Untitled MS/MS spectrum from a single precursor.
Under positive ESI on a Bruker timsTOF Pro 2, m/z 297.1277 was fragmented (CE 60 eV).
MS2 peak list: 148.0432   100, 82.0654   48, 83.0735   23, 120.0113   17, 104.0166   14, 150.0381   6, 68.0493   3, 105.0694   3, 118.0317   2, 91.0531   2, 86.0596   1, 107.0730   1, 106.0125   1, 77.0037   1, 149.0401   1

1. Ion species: [M+H]+
2. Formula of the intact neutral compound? C14H20N2O3S
3. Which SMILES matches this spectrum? Cc1cccc(C)c1NC(=O)CN1CCS(=O)(=O)CC1
